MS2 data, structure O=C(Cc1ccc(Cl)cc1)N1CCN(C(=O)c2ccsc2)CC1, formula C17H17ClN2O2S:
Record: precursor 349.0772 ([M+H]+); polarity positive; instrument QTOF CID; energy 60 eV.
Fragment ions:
LARGE at m/z 110.990	125.016.
MEDIUM at m/z 82.995.
SMALL at m/z 89.039	99.000.
